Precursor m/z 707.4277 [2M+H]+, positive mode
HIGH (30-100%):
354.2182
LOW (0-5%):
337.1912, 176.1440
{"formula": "C21H27N3O2", "smiles": "CCc1c(C(=O)N2C(C)CC(c3ccccc3)C2C)[nH]c(C)c1C(N)=O", "instrument": "Bruker timsTOF Pro 2", "collision_energy": "20 eV", "ccs": "267.1"}
